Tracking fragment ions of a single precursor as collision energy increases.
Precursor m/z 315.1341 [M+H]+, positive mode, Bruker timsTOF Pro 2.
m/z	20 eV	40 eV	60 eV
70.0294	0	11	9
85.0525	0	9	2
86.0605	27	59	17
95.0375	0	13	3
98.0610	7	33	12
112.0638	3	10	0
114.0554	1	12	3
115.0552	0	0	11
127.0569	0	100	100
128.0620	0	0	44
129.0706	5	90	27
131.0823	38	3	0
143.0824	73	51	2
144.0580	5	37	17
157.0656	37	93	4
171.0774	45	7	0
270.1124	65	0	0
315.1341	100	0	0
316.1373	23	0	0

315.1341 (C17H19N2O4+) rules the low-energy spectrum, and 127.0569 (C10H7+) rules the high-energy one.
Formula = C17H18N2O4
Smiles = NC(=O)C1CN(C(=O)COc2ccc3ccccc3c2)CCO1
Name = 4-[2-(naphthalen-2-yloxy)acetyl]morpholine-2-carboxamide
